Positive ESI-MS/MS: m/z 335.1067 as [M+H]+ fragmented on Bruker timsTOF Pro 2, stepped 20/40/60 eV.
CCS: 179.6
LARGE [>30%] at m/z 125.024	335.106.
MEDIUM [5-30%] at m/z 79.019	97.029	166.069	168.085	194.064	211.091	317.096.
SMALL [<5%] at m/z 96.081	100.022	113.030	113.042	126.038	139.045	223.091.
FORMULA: C16H18N2O4S
SMILES: Cc1nc(C2CCCC2)sc1C(=O)NCc1ccc(C(=O)O)o1
